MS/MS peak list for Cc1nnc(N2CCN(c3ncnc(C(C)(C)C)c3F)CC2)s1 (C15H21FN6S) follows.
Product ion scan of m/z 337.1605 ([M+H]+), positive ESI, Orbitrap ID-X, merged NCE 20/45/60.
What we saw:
337.161:100 196.124:57 168.059:43 142.043:25 181.101:20 174.037:14 91.054:6 58.995:6 222.140:6 166.077:5 99.001:4 100.021:4
